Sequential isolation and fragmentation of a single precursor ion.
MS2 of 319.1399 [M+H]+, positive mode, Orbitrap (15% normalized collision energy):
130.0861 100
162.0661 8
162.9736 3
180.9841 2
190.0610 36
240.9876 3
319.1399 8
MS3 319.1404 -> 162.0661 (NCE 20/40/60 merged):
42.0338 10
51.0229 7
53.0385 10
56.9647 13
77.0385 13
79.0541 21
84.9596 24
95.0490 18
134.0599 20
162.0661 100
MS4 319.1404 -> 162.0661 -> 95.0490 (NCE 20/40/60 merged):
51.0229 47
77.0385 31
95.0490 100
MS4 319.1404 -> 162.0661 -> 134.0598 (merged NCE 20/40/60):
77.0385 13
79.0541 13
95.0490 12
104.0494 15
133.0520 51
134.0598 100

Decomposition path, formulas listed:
C15H19N4O4+ -(C7H11NO3)-> C8H8N3O+ -(C2HN3)-> C6H7O+
C15H19N4O4+ -(C7H11NO3)-> C8H8N3O+ -(N2)-> C8H8NO+
Formula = C15H18N4O4
Smiles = Cc1nc2cc[nH]n2c(=O)c1CC(=O)N1CCCC(C(=O)O)C1
